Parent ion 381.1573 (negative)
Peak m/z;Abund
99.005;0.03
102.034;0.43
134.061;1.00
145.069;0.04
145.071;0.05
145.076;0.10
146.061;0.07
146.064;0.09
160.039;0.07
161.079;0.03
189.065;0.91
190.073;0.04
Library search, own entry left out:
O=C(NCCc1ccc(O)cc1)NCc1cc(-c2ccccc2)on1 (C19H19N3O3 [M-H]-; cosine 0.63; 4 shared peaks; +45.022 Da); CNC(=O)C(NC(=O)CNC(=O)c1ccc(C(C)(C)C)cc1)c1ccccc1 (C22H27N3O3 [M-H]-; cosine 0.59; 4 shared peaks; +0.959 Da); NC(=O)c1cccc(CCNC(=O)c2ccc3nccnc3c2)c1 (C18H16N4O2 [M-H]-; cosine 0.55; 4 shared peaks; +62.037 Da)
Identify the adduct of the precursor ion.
[M+HCOO]-
Candidate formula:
C19H20N4O2
Structure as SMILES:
CN(Cc1cccc(C#N)c1)C(=O)NCCc1cccc(C(N)=O)c1
Instrument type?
Bruker timsTOF Pro 2
Which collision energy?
40 eV
CCS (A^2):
185.8
